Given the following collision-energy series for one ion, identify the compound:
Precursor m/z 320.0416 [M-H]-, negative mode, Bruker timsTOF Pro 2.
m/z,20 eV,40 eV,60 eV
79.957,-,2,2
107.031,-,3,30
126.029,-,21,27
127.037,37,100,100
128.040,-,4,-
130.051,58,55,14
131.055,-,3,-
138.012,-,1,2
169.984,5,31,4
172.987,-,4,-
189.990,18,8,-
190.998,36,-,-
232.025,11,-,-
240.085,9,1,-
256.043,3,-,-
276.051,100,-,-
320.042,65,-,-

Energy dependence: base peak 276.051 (C11H12F2NO3S-) at low CE -> 127.037 (C7H5F2-) at high CE.
1. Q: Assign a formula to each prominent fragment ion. 276.051 C11H12F2NO3S-, 232.025 C9H8F2NO2S-, 190.998 C7H5F2O2S-, 189.990 C7H4F2O2S-, 169.984 C7H3FO2S-, 130.051 C5H8NO3-, 127.037 C7H5F2-, 126.029 C7H4F2-
2. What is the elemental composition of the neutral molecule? C12H13F2NO5S
3. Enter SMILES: O=C(O)C1COCCN1S(=O)(=O)Cc1cccc(F)c1F
